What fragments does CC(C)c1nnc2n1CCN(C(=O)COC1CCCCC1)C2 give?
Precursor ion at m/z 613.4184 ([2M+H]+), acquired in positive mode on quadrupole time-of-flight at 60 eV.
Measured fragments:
- 124.0866:39
- 167.1295:348
- 179.1298:46
- 225.1344:588
- 307.2130:999
